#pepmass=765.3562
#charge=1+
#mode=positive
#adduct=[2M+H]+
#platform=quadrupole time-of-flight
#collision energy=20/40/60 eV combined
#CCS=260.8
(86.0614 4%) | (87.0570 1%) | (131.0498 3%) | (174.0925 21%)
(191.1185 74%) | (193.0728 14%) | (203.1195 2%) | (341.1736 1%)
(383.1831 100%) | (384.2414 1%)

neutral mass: 382.1753
formula: C19H22N6O3
smiles: Cn1c(=O)c2nc(CN3CCNC(=O)CC3c3ccccc3)[nH]c2n(C)c1=O
